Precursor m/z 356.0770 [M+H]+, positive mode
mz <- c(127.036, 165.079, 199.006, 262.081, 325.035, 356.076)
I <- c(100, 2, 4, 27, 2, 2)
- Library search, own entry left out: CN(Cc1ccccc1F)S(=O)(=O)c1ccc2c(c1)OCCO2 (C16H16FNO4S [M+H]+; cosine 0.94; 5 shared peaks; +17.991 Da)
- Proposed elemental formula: C16H15F2NO4S
- Fragment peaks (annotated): 199.006 C8H7O4S+; 127.036 C7H5F2+
- Double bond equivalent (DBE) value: 9
- Groups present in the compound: sulfonamide; benzene ring; aryl fluoride
- Candidate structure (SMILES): CN(Cc1ccc(F)c(F)c1)S(=O)(=O)c1ccc2c(c1)OCCO2
- Instrument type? Bruker timsTOF Pro 2
- Energy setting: 20 eV
- Collision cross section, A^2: 175.3
